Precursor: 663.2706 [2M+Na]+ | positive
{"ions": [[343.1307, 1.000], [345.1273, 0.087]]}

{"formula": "C16H21ClN4O", "instrument": "Bruker timsTOF Pro 2", "collision_energy": "40 eV", "ccs": "264.2"}
